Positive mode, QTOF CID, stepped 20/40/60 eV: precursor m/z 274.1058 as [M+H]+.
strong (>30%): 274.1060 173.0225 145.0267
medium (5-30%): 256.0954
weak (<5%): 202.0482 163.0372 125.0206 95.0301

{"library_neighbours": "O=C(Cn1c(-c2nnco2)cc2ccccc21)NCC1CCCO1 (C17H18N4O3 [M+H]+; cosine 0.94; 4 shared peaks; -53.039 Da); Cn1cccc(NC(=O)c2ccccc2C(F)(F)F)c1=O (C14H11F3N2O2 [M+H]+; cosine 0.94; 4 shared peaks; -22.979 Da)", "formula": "C13H14F3NO2", "fragments": "256.0954 C13H13F3NO+; 173.0225 C8H4F3O+; 145.0267 C7H4F3+", "smiles": "O=C(c1cccc(C(F)(F)F)c1)N1CCC(O)CC1"}
